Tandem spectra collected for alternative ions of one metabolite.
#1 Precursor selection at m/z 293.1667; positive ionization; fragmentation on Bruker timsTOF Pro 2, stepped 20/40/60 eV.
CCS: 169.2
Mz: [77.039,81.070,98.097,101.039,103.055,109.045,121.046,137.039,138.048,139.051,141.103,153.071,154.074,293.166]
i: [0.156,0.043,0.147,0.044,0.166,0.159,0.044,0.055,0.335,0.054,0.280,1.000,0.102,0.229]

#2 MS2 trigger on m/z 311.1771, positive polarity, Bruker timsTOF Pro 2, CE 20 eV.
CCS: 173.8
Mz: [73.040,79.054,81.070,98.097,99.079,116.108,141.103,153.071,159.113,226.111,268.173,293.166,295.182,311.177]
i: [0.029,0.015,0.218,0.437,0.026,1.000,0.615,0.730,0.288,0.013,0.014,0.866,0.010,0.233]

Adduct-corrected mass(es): 310.1700 from 293.1667 as [M+H-H2O]+, 310.1698 from 311.1771 as [M+H]+.
Assigned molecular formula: C16H23FN2O3. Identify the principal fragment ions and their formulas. from the [M+H]+ precursor, 293.166 C16H22FN2O2+, 153.071 C9H10FO+, 141.103 C7H13N2O+, 116.108 C6H14NO+, 98.097 C6H12N+. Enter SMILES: COc1cc(C(C)NC(=O)NCC2CCC(O)C2)ccc1F.
